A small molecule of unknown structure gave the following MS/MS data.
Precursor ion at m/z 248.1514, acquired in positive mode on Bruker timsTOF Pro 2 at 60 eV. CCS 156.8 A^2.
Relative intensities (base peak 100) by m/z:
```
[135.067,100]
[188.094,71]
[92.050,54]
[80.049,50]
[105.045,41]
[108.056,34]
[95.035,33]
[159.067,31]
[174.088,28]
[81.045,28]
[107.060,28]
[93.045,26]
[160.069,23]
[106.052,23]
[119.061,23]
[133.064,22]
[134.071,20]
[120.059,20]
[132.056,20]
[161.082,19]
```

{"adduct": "[M+H]+", "formula": "C12H17N5O", "smiles": "C1CC1c1cc(N(CC)CCO)n2ncnc2n1", "name": "2-({5-cyclopropyl-[1,2,4]triazolo[1,5-a]pyrimidin-7-yl}(ethyl)amino)ethan-1-ol"}
